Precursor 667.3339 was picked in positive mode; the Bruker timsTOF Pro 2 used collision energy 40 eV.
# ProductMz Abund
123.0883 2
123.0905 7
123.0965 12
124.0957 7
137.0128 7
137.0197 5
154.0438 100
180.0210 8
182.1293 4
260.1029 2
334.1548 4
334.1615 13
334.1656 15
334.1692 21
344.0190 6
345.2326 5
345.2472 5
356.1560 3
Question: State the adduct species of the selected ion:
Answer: [2M+H]+
Question: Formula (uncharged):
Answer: C16H23N5OS
Question: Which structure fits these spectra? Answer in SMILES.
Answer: CN1C2CCCC1CC(NC(=O)NCc1cn3ccsc3n1)C2
Question: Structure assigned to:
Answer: 3-({imidazo[2,1-b][1,3]thiazol-6-yl}methyl)-1-{9-methyl-9-azabicyclo[3.3.1]nonan-3-yl}urea
